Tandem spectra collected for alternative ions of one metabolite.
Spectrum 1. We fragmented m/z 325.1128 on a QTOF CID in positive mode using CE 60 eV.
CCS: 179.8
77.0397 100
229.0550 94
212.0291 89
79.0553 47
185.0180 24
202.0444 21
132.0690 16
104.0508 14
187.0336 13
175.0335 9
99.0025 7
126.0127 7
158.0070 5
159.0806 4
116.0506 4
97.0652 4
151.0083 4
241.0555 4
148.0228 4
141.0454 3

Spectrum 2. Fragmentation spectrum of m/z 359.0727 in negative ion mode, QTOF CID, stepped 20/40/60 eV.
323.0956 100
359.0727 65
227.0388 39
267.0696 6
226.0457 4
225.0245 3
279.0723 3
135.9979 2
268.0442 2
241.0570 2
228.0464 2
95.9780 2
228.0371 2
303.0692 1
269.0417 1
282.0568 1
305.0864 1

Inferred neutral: 324.1055 from 325.1128 as [M+H]+, 324.1033 from 359.0727 as [M+Cl]-
Question: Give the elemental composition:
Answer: C17H16N4OS
Question: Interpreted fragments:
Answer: from the [M+H]+ precursor, 229.0550 C11H9N4S+, 212.0291 C11H6N3S+, 97.0652 C6H9O+, 79.0553 C6H7+, 77.0397 C6H5+
Question: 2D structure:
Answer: c1cccc(-c2nsc3c(NC4CC5CCC4O5)ncnc23)c1
